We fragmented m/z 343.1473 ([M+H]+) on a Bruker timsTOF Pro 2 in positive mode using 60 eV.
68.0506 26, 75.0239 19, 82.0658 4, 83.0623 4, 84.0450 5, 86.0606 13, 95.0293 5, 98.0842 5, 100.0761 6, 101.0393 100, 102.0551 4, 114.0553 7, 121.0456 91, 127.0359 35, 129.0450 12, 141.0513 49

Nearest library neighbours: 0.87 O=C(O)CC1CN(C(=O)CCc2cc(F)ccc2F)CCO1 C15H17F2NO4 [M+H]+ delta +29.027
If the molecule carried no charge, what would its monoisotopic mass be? 342.1391
Formula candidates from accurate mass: C12H22N8S2 (-2.5 ppm), C16H20F2N2O4 (+2.7 ppm), C10H23ClN6O5 (-5.3 ppm); 66 CHNOPSFCl formulas within 10 ppm
Provide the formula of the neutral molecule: C16H20F2N2O4
Fragment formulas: 141.0513 C8H7F2+, 127.0359 C7H5F2+, 114.0553 C5H8NO2+, 86.0606 C4H8NO+, 68.0506 C4H6N+
What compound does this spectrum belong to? 2-{[(4R)-1-[3-(2,5-difluorophenyl)propanoyl]-4-hydroxypyrrolidin-3-yl](methyl)amino}acetic acid
Which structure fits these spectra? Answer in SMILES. CN(CC(=O)O)C1CN(C(=O)CCc2cc(F)ccc2F)CC1O
